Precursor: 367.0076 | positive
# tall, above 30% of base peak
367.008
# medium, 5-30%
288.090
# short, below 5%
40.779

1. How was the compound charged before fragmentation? [M+H]+
2. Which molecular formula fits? C18H11BrN2O2
3. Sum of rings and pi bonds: 14
4. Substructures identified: phenol; nitrile; benzene ring; pyridine; aryl bromide
5. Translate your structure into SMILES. N#Cc1c(-c2ccccc2)cc(-c2cc(Br)ccc2O)[nH]c1=O
6. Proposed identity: TCS PIM-1 1
7. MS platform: Orbitrap ID-X
8. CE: NCE 20%
